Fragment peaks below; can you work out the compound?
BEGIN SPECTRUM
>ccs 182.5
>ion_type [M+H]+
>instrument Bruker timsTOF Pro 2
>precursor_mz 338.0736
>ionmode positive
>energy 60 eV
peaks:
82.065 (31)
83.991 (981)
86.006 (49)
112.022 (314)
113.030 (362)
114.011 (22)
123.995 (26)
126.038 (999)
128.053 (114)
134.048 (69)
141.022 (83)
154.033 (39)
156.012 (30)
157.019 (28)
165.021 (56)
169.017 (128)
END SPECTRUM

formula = C15H16ClN3O2S
smiles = CC(=O)Nc1ccc(Cl)cc1NC(=O)c1cnc(C(C)C)s1
name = N-(5-chloro-2-acetamidophenyl)-2-(propan-2-yl)-1,3-thiazole-5-carboxamide
